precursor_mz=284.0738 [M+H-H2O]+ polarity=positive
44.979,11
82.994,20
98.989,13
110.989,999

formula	C16H15NO3S
fragments	110.989 C5H3OS+
smiles	Cc1cc(C)c2c(c1)NC(=O)C2(O)CC(=O)c1cccs1
name	3-hydroxy-4,6-dimethyl-3-[2-oxo-2-(2-thienyl)ethyl]-1,3-dihydro-2H-indol-2-one
instrument	Orbitrap ID-X
collision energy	NCE 60
